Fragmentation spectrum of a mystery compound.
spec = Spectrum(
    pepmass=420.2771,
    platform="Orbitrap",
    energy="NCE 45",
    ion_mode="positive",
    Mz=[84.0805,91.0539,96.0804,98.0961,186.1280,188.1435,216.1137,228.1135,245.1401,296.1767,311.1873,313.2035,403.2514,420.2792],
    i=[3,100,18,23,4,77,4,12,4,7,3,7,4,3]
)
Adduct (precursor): [M+H]+. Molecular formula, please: C25H33N5O. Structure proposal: CC1CN(CC2CCN(Cc3ccccc3)CC2)C(=O)N(c2cccc(C(=N)N)c2)C1.
